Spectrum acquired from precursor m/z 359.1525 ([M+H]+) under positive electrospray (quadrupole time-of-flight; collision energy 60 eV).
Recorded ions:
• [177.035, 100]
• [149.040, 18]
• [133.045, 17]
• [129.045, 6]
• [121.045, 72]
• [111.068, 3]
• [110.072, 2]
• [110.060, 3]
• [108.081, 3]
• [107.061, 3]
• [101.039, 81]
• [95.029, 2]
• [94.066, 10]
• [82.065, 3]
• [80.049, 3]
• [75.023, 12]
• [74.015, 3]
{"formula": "C18H19FN4O3", "smiles": "n1nc(C2CN(C(=O)c3oc4ccc(F)cc4c3C)CC2OC)cn1C"}
